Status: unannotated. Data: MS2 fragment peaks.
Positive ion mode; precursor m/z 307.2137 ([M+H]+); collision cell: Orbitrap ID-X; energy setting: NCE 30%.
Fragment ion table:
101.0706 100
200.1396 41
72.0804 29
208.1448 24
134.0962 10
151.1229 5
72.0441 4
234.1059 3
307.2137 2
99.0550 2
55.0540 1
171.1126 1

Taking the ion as [M+H]+, the neutral mass is 307.2137 - 1.0073 = 306.2064 Da.
Filtering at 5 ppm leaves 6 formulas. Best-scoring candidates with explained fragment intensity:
C13H27FN4O3 -1.0 ppm, 81%
C14H31N2O3P -2.6 ppm, 81%
C16H26N4O2 +2.8 ppm, 99%
Since C16H26N4O2 explains more fragment intensity than any rival, it was chosen (+2.8 ppm, RDBE 6).
Assign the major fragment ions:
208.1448 C11H18N3O+, loss of C5H9NO
200.1396 C9H18N3O2+, loss of C7H9N
151.1229 C9H15N2+, loss of C7H12N2O2
134.0962 C9H12N+, loss of C7H15N3O2
101.0706 C4H9N2O+, loss of C12H18N2O
72.0804 C4H10N+, loss of C12H17N3O2; valine immonium
72.0441 C3H6NO+, loss of C13H21N3O
Here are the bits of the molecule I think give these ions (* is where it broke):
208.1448 *NCC(=O)NCCN(C)c1ccccc1
200.1396 *CCNC(=O)CNC(=O)C(N)C(C)C
151.1229 *NCCN(C)c1ccccc1
134.0962 *CCN(C)c1ccccc1
Everything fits CC(C)C(N)C(=O)NCC(=O)NCCN(C)c1ccccc1, a C16H26N4O2 molecule.
